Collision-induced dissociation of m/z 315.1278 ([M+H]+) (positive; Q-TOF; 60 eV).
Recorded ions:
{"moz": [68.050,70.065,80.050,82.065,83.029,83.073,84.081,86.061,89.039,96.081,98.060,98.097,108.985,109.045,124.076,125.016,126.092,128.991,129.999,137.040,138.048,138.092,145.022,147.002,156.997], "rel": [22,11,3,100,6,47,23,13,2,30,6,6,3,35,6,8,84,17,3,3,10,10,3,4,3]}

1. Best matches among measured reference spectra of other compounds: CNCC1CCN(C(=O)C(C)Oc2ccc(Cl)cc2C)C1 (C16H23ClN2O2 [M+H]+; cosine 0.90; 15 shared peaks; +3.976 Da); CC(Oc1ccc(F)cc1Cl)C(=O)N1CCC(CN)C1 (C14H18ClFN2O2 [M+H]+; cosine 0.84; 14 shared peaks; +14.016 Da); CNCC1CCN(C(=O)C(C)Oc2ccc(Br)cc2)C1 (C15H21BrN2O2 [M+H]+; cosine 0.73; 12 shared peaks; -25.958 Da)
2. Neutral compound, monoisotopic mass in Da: 314.1197
3. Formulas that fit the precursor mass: C10H17F3N4O4 (+1.1 ppm), C15H20ClFN2O2 (+2.5 ppm), C14H20FN2O3P (+3.1 ppm), C11H13F3N8 (-3.2 ppm), C11H24FN2O3PS (-7.7 ppm); 44 CHNOPSFCl formulas within 10 ppm
4. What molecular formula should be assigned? C15H20ClFN2O2
5. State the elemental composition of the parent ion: C15H21ClFN2O2+
6. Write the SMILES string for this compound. CNCC1CCN(C(=O)C(C)Oc2ccc(F)cc2Cl)C1
